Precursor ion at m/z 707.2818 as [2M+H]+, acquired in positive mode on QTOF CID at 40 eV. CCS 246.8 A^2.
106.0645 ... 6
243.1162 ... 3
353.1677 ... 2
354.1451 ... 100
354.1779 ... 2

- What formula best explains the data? C19H19N3O4
- What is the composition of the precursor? C38H39N6O8+
- Groups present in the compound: amide, lactam, benzene ring, pyridine
- Canonical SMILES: CC(NC(=O)C1CC(=O)N(c2ccc3c(c2)OCO3)C1)c1ccccn1
